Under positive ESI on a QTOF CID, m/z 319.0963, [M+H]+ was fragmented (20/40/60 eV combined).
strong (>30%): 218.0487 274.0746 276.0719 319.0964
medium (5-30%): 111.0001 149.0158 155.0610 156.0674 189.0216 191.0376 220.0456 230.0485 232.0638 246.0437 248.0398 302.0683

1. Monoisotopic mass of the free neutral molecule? 318.0884
2. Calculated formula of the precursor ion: C15H16ClN4O2+
3. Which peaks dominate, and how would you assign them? 274.0746 C14H13ClN3O+; 246.0437 C12H9ClN3O+; 232.0638 C12H11ClN3+; 218.0487 C11H9ClN3+; 189.0216 C10H6ClN2+
4. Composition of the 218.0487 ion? C11H9ClN3+
5. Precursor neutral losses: CH3NO (formamide (or NH3 + CO)) to 274.0746
6. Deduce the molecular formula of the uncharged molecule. C15H15ClN4O2
7. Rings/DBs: 10
8. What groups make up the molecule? amide, aniline nitrogen, benzene ring, morpholine, aryl chloride
9. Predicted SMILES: NC(=O)C1CN(c2ccc(-c3ccccc3Cl)nn2)CCO1
